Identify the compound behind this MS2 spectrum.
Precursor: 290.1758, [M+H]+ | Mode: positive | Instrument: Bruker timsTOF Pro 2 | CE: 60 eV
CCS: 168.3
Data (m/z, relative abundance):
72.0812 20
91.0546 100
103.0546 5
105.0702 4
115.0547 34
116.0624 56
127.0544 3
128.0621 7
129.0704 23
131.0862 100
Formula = C17H23NO3
Smiles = c1c(CC(=O)NC(C(=O)OC)C(C)C)ccc2c1CCC2
